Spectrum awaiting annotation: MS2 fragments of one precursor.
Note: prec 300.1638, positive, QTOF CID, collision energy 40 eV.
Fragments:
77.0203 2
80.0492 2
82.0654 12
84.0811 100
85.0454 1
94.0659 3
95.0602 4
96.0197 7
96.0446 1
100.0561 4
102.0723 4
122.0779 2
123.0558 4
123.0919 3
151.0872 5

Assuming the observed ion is [M+H]+, M is 300.1638 - 1.0073 = 299.1565 Da.
Candidates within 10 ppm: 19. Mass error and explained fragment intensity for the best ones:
C13H19F2N5O +2.5 ppm, 100%
C16H18FN5 +6.4 ppm, 93%
C12H21N5O4 -9.5 ppm, 94%
No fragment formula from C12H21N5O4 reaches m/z 102.0723, yet C13H19F2N5O explains it as C5H9FN+.
Going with C13H19F2N5O here - most fragments fit it, +2.5 ppm off, RDBE 6.
Explained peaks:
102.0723 C5H9FN+, loss of C8H11FN4O
100.0561 C5H7FN+, loss of C8H13FN4O
96.0197 C3H2N3O+, loss of C10H18F2N2
84.0811 C5H10N+, loss of C8H10F2N4O; tetrahydropyridinium (piperidine type)
82.0654 C5H8N+, loss of C8H12F2N4O
Give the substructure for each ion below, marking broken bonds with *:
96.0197 *C(=O)c1cnnn1*
84.0811 *C1CCNCC1
82.0654 *C1CCNCC1
Here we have N-[2-(2,2-difluorocyclopropyl)ethyl]-1-(piperidin-4-yl)-1H-1,2,3-triazole-5-carboxamide, C13H19F2N5O, whose SMILES is O=C(NCCC1CC1(F)F)c1cnnn1C1CCNCC1.
